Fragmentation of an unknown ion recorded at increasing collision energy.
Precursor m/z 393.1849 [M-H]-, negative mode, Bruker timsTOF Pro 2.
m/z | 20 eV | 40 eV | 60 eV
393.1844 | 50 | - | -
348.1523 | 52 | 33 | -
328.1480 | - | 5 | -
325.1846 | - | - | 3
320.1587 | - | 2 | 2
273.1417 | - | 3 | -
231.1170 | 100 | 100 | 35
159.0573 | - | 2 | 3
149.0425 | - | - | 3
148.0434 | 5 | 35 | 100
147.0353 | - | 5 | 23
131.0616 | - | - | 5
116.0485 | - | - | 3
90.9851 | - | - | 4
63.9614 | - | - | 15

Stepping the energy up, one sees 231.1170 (C10H19N2O2S-) lose its lead to 148.0434 (C5H10NO2S-).
fragments	348.1523 C18H24N2O3S-; 231.1170 C10H19N2O2S-; 148.0434 C5H10NO2S-; 147.0353 C5H9NO2S-; 63.9614 O2S-
formula	C20H30N2O4S
smiles	COCc1cccc(CC(=O)N2CCCC(S(=O)(=O)NC3CCCC3)C2)c1
